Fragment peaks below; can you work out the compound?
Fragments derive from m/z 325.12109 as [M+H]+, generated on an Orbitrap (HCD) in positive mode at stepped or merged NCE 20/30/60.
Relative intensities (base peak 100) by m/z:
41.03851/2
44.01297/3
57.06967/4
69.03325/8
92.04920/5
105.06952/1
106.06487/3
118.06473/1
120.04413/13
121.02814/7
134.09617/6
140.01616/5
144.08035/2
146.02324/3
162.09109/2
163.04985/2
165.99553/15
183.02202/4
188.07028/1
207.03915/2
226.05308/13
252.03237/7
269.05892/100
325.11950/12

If [M+H]+ is correct, the neutral compound is 325.12109 - 1.0073 = 324.1138 Da.
How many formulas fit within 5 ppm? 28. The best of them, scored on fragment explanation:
C13H22F2N2OS2 -1.1 ppm, 76%
C15H20N2O4S -1.7 ppm, 100%
C13H14F2N6O2 -2.5 ppm, 89%
C14H18FN4O2P -4.1 ppm, 87%
C15H18ClFN4O -4.6 ppm, 76%
m/z 165.99553 cannot arise from C13H14F2N6O2, but from C15H20N2O4S it is readily C7H4NO2S+.
Consensus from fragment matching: C15H20N2O4S (-1.7 ppm error, RDBE 7).
Main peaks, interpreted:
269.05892 C11H13N2O4S+, loss of butene (C4H8)
252.03237 C11H10NO4S+, loss of C4H11N
226.05308 C10H12NO3S+, loss of C5H9NO
165.99553 C7H4NO2S+, loss of C8H17NO2
140.01616 C6H6NOS+, loss of C9H15NO3
134.09617 C9H12N+, loss of C6H9NO4S
120.04413 C7H6NO+, loss of C8H15NO3S
92.04920 C6H6N+, loss of C9H15NO4S
69.03325 C4H5O+, loss of C11H16N2O3S
These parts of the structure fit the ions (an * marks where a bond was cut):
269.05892 *NC(=O)c1ccc(N2C(=O)C(C)CS2(=O)=O)cc1
252.03237 *C(=O)c1ccc(N2C(=O)C(C)CS2(=O)=O)cc1
226.05308 *c1ccc(N2C(=O)C(C)CS2(=O)=O)cc1
120.04413 *NC(=O)c1ccc(*)cc1
Spectrum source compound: CC1CS(=O)(=O)N(c2ccc(C(=O)NC(C)(C)C)cc2)C1=O, C15H20N2O4S.
